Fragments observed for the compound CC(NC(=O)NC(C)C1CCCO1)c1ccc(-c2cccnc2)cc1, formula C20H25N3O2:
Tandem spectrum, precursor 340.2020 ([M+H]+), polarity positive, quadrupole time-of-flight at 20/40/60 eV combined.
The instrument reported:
TALL [30-100%]:
116.108 / 182.096 / 225.103 / 340.203
MEDIUM [5-30%]:
99.082 / 155.074 / 167.074 / 181.078 / 199.124
SHORT [0-5%]:
180.082
